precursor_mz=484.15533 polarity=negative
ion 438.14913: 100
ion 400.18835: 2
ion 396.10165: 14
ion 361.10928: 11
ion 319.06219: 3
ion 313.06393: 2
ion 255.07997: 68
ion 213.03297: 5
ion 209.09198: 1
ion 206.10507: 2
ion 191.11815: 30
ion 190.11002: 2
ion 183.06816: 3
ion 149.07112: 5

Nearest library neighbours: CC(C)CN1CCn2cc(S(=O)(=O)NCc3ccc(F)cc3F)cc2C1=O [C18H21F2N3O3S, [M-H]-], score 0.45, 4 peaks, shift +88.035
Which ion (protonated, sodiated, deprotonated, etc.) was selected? [M+HCOO]-
From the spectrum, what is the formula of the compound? C23H25N3O4S
Best-matching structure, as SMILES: CC(C)N1CCCn2cc(S(=O)(=O)Nc3ccc(Oc4ccccc4)cc3)cc2C1=O
Library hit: 1-OXO-N-(4-PHENOXYPHENYL)-2-(PROPAN-2-YL)-1H,2H,3H,4H,5H-PYRROLO[1,2-A][1,4]DIAZEPINE-8-SULFONAMIDE
Which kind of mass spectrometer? Orbitrap ID-X
CE: stepped or merged NCE 15/20/60
